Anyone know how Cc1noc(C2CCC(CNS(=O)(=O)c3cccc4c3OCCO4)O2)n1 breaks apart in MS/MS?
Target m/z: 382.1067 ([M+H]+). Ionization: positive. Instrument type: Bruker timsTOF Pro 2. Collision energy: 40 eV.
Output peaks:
mass = np.array([93.0340, 107.0130, 111.0558, 135.0445, 149.0712, 167.0819, 183.0116, 199.0065])
I = np.array([69, 820, 65, 1000, 107, 73, 103, 285])
ann = ["C6H5O+", "C6H3O2+", "C5H7N2O+", "C8H7O2+", "C8H9N2O+", "C8H11N2O2+", "C8H7O3S+", "C8H7O4S+"]
Collision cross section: 180.6
